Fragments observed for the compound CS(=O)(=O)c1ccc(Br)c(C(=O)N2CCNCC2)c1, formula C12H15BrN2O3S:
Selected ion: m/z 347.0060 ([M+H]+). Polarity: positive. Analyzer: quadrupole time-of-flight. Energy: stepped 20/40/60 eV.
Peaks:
260.922 <100> = C8H6BrO3S+
347.006 <45> = C12H16BrN2O3S+
303.964 <15> = C10H11BrNO3S+
181.937 <12> = C7H3BrO+
153.941 <9> = C6H3Br+
232.927 <5> = C7H6BrO2S+
184.960 <3> = C7H6BrO+
186.939 <2>
